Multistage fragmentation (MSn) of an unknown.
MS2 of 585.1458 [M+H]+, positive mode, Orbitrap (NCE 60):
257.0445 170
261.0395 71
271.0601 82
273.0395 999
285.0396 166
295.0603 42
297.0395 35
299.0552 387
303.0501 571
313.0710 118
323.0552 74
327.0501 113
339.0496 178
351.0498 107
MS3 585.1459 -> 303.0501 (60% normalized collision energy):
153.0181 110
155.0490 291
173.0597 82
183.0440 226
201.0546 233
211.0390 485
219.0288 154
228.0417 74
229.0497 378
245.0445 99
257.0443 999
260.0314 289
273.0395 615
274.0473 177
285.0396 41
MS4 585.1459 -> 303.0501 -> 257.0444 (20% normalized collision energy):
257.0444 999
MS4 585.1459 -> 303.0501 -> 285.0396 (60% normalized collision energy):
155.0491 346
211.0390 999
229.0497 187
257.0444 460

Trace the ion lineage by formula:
C25H29O16+ -(C10H18O9)-> C15H11O7+ -(CH2O2)-> C14H9O5+
C25H29O16+ -(C10H18O9)-> C15H11O7+ -(H2O)-> C15H9O6+
FORMULA: C25H28O16
NAME: Neomangiferin
SMILES: O=c1c2cc(OC3OC(CO)C(O)C(O)C3O)c(O)cc2oc2cc(O)c(C3OC(CO)C(O)C(O)C3O)c(O)c12
MAIN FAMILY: Gentianaceae
